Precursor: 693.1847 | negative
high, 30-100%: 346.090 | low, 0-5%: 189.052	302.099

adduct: [2M-H]-
formula: C18H15F2NO4
groups: carboxylic acid, amide, benzene ring, morpholine, aryl fluoride
smiles: O=C(O)C1CN(C(=O)c2ccc(-c3ccc(F)cc3)cc2F)CCO1
instrument: Bruker timsTOF Pro 2
collision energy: 40 eV
ccs: 259.7
